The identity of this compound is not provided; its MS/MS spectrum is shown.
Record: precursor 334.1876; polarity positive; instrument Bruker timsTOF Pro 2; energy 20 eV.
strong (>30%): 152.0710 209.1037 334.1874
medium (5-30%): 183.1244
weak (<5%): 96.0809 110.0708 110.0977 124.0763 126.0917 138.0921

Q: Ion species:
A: [M+H]+
Q: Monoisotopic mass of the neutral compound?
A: 333.1801
Q: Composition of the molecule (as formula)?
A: C16H23N5O3
Q: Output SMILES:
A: COC1CN(C(=O)c2c(C)noc2C(C)C)CC1c1cn(C)nn1
